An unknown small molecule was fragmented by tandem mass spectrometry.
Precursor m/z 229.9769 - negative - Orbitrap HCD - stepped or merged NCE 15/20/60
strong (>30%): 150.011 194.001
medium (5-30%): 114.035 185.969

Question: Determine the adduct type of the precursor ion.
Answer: [M+Cl]-
Question: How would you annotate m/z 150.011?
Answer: C8H5ClN-
Question: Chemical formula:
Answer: C9H6ClNO2
Question: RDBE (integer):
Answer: 7
Question: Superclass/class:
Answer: Organoheterocyclic compounds > Indoles and derivatives
Question: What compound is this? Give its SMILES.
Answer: O=C(O)c1cc2cc(Cl)ccc2[nH]1
Question: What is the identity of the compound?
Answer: 5-Chloroindole-2-carboxylic acid
